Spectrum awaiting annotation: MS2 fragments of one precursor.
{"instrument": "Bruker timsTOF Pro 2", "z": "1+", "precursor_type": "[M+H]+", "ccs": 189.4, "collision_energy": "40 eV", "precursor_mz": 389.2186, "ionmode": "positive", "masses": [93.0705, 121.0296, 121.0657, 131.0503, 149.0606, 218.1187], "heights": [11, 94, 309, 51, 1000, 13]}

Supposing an [M+H]+ ion, M works out to 389.2186 - 1.0073 = 388.2113 Da.
Q: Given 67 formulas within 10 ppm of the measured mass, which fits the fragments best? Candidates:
C20H28N4O4 +0.7 ppm, 100%
C13H28N10O2S -1.1 ppm, 100%
C10H26F2N10O4 +1.7 ppm, 100%
C17H29FN4O5 -2.3 ppm, 100%
C14H29N8O3P +3.3 ppm, 100%
Fragment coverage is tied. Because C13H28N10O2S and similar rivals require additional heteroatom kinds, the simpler C20H28N4O4 is chosen (+0.7 ppm; RDBE 9).
Peak-by-peak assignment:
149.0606 C9H9O2+, loss of C11H20N4O2
131.0503 C9H7O+, loss of C11H22N4O3
121.0657 C8H9O+, loss of C12H20N4O3
121.0296 C7H5O2+, loss of C13H24N4O2
Explained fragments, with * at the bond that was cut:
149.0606 *C(=O)c1ccccc1OCC
121.0657 *c1ccccc1OCC
121.0296 *Oc1ccccc1C(*)=O
Annotation: CCOc1ccccc1C(=O)N1CCCC1C(=O)N1CCN(CC(N)=O)CC1, C20H28N4O4
